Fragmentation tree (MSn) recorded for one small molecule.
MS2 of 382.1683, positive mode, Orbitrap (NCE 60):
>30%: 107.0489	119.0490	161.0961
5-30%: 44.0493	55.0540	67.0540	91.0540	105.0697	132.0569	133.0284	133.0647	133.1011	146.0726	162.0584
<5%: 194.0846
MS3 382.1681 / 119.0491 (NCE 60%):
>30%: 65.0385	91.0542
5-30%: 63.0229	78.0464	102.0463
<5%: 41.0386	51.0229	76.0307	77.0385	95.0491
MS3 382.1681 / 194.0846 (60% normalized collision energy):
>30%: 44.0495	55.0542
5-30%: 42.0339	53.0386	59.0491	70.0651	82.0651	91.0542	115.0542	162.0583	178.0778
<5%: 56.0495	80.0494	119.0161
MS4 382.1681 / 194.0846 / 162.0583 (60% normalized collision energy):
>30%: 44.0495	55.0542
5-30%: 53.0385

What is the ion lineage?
C19H28NO5S+, minus C11H21NO4S gives C8H7O+
C19H28NO5S+, minus C12H12O2 gives C7H16NO3S+, minus CH4O gives C6H12NO2S+
Give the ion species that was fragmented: [M+H]+
Molecular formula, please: C19H27NO5S
Identify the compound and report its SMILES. COCCN(C(=O)C1CC(C)(C)Oc2ccccc21)C1CCS(=O)(=O)C1
